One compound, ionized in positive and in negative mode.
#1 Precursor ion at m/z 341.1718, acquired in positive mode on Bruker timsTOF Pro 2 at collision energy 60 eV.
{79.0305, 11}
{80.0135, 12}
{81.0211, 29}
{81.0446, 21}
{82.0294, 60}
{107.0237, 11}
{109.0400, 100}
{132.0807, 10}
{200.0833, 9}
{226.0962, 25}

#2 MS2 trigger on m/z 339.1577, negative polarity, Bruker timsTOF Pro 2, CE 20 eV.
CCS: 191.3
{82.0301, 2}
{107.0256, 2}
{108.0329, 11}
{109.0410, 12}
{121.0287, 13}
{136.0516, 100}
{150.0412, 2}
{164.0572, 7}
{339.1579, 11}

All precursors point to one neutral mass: 340.1645 from 341.1718 as [M+H]+, 340.1650 from 339.1577 as [M-H]-.
formula: C17H20N6O2
fragments: from the [M-H]- precursor, 164.0572 C6H6N5O-; 108.0329 C3H2N5-
smiles: CCC(C)c1ccc(NC(=O)Cn2nnc3c(cnn3C)c2=O)cc1
